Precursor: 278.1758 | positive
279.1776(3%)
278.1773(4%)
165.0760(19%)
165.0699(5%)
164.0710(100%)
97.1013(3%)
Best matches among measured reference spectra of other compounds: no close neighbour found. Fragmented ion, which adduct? [M+H]+. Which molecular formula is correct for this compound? C16H23NO3. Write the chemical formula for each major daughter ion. 164.0710 C9H10NO2+. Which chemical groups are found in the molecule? amide; alcohol; benzene ring. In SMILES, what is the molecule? CC1CCCC(OCc2cccc(NC(=O)CO)c2)C1. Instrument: Bruker timsTOF Pro 2. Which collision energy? 20 eV. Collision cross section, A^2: 178.6.
